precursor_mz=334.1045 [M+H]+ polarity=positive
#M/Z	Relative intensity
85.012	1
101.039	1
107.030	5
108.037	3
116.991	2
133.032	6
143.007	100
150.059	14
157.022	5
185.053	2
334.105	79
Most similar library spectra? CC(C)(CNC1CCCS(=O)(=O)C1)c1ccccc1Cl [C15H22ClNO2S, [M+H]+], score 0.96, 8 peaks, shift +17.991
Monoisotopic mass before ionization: 333.0966
Deduce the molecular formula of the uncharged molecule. C15H21ClFNO2S
Can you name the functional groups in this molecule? sulfone; secondary amine; benzene ring; aryl fluoride; aryl chloride
SMILES: CC(C)(CNC1CCCS(=O)(=O)C1)c1cccc(Cl)c1F
MS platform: Bruker timsTOF Pro 2
Collision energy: 20/40/60 eV combined
Collision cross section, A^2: 172.6
